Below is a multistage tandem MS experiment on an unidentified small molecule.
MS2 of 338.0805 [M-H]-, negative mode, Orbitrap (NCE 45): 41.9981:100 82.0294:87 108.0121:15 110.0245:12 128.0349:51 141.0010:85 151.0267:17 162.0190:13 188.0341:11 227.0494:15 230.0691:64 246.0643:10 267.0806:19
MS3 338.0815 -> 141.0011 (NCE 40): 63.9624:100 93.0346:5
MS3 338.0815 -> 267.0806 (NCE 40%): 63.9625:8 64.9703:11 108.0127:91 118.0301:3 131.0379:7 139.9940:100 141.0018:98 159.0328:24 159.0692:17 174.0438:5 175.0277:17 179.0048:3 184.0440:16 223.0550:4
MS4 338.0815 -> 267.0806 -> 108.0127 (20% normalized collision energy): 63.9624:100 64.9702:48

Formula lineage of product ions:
C14H16N3O5S- -(C8H11N3O3)-> C6H5O2S-
C14H16N3O5S- -(C2HNO2)-> C12H15N2O3S- -(C10H9NO)-> C2H6NO2S-
Which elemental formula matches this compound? C14H17N3O5S. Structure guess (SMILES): CN(C)S(=O)(=O)c1ccc(C(=O)NC2CCC(=O)NC2=O)cc1.
